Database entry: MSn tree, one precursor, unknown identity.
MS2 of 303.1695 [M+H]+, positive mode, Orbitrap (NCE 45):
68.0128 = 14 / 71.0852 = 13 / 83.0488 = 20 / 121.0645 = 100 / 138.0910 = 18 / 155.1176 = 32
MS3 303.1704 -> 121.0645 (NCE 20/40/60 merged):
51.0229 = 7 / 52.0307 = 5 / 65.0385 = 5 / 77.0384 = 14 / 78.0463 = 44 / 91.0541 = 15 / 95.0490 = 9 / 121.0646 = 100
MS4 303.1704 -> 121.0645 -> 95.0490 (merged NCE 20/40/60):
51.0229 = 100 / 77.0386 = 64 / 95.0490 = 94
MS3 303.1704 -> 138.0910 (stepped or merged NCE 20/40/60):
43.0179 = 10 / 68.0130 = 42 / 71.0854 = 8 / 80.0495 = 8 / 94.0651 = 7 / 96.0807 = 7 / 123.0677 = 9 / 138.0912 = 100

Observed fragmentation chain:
C17H23N2O3+ -(C9H14N2O2)-> C8H9O+ -(C2H2)-> C6H7O+
C17H23N2O3+ -(C9H11NO2)-> C8H12NO+
Question: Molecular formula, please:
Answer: C17H22N2O3
Question: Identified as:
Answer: N'-(5,5-dimethyl-3-oxo-1-cyclohexen-1-yl)-2-(4-methoxyphenyl)acetohydrazide
Question: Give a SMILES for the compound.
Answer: O=C(Cc1ccc(OC)cc1)NNC1=CC(=O)CC(C)(C)C1
